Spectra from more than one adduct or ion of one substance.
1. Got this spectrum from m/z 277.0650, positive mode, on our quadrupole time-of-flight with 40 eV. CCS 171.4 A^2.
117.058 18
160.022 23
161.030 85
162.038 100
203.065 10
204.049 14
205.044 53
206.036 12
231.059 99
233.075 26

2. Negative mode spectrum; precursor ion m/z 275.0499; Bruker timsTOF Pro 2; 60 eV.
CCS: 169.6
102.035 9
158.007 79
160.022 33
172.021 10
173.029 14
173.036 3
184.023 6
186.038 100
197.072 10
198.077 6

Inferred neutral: 276.0577 from 277.0650 as [M+H]+; 276.0572 from 275.0499 as [M-H]-
Question: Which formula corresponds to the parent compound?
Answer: C13H12N2O3S
Question: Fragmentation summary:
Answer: from the [M-H]- precursor, 160.022 C9H6NS-, 158.007 C9H4NS-
Question: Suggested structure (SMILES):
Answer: O=C(O)C(C)NC(=O)c1ccc(-c2cccnc2)s1
